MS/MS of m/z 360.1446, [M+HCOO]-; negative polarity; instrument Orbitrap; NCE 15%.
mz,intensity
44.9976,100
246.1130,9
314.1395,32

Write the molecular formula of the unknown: C18H21NO4
Ion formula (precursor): C19H22NO6-
Annotation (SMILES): c1cc(C(=O)NCC(O)(c2ccco2)C2CC2)ccc1OCC
